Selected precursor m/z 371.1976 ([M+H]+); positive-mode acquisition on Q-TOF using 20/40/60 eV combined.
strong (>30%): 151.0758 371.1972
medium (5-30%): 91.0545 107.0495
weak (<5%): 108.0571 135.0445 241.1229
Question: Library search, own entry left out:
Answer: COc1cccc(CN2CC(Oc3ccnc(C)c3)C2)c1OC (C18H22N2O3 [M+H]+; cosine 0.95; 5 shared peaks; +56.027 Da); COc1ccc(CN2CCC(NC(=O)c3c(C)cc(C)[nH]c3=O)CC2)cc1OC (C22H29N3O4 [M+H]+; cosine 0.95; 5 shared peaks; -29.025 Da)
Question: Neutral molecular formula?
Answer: C21H26N2O4
Question: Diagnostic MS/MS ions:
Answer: 107.0495 = hydroxybenzyl, 91.0545 = benzyl/tropylium
Question: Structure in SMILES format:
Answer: COc1ccc(CNC(=O)C2(O)CCN(Cc3ccccc3)C2)cc1OC
